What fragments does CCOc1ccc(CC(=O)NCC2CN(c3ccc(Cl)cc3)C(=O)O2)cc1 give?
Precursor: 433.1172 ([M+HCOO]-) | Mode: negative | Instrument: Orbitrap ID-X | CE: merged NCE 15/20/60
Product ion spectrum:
41.998   2 "CNO-"; 44.998   32 "CHO2-"; 106.042   8; 126.011   33; 131.037   10; 152.026   5; 181.053   14 "C9H10ClN2-"; 343.122   100 "C19H20ClN2O2-"
